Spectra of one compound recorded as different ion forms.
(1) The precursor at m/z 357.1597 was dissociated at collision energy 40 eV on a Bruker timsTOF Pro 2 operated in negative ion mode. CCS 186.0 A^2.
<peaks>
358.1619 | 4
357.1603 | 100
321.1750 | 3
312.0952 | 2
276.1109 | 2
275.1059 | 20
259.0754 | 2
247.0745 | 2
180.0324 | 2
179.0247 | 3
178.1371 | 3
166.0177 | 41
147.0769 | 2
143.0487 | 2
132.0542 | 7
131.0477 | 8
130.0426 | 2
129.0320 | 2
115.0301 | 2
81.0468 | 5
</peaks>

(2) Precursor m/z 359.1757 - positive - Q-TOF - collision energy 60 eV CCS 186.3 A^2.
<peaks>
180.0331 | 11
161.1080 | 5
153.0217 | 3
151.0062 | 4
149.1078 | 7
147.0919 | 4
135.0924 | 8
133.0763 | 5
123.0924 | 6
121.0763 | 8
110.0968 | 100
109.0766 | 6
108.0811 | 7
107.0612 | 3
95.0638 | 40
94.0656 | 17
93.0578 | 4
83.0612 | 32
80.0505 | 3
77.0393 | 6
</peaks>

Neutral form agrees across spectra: 358.1670 from 357.1597 as [M-H]-, 358.1684 from 359.1757 as [M+H]+.
{"formula": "C18H23ClN6", "fragments": "from the [M-H]- precursor, 179.0247 C8H6ClN3-, 166.0177 C7H5ClN3-, 131.0477 C7H5N3-, 81.0468 C4H5N2-", "smiles": "n1(C)cncc1C1C(CNc2ncc(Cl)c(C)c2C#N)CCCN1C"}
